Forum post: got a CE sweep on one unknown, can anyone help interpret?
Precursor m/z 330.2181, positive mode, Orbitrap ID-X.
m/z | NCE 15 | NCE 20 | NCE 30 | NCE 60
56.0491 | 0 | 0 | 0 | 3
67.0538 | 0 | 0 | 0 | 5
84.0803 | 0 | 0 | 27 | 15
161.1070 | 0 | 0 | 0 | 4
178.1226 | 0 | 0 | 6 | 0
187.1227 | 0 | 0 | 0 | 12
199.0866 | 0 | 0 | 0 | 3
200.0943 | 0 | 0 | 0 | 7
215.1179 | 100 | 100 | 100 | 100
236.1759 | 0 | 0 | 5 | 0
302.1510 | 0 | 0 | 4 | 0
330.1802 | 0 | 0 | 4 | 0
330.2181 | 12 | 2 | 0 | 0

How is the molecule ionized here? [M+H]+. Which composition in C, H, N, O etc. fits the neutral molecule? C19H27N3O2. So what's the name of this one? 6-(dimethylamino)-3-[(2,6-dimethyl-4-morpholinyl)methyl]-2-methyl-4-quinolinol. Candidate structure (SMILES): Cc1[nH]c2ccc(N(C)C)cc2c(=O)c1CN1CC(C)OC(C)C1.
